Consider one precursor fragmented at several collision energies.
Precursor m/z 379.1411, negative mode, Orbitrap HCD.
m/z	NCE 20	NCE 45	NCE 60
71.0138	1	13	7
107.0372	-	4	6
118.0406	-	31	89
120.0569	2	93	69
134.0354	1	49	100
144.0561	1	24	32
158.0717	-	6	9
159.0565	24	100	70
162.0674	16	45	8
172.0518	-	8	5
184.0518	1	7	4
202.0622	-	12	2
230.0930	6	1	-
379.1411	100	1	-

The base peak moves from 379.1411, C20H19N4O4-, at the lowest energy to 134.0354, C6H4N3O-, at the highest.
Q: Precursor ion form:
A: [M-H]-
Q: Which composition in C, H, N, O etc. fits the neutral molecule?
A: C20H20N4O4
Q: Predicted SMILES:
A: COc1ccccc1N1CC(C(=O)N2CCC(=O)Nc3ccncc32)CC1=O
Q: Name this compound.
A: 1-(2-methoxyphenyl)-4-{2-oxo-1H,2H,3H,4H,5H-pyrido[3,4-b][1,4]diazepine-5-carbonyl}pyrrolidin-2-one
